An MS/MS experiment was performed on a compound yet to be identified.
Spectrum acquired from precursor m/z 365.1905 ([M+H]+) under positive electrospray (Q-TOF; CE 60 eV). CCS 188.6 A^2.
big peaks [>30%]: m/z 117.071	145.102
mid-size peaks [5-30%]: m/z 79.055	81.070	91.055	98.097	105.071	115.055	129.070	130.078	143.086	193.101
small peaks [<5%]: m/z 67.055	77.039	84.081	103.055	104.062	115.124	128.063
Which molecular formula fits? C19H28N2O3S. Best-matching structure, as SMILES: CS(=O)(=O)NCC1CCCCN1C(=O)Cc1ccc2c(c1)CCCC2.
